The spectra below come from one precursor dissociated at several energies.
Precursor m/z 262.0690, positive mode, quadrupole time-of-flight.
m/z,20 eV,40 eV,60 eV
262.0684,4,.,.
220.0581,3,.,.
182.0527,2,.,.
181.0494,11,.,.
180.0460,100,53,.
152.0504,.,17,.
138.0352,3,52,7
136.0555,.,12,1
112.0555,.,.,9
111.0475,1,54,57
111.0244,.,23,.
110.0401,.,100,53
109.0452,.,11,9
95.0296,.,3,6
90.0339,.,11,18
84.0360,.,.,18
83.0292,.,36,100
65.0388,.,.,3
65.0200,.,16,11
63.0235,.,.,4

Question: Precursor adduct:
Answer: [M+H]+
Question: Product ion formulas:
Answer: 180.0460 C9H7FNO2+, 152.0504 C8H7FNO+, 138.0352 C7H5FNO+, 136.0555 C8H7FN+, 111.0475 C6H6FN+, 111.0244 C6H4FO+, 110.0401 C6H5FN+, 109.0452 C7H6F+
Question: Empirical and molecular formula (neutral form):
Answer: C11H10F3NO3
Question: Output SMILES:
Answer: CC(=O)Nc1ccc(F)c(C(=O)OCC(F)F)c1
